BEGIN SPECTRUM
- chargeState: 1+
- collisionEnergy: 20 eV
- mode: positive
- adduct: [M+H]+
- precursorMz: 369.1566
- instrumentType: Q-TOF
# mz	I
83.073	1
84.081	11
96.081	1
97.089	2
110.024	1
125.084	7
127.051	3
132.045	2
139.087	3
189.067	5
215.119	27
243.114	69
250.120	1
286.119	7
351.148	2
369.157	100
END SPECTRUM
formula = C19H20N4O4
groups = amide; nitrile; benzene ring; piperidine
smiles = Cc1cc(C(=O)NC2CCN(C(=O)COc3ccc(C#N)cc3)CC2)no1
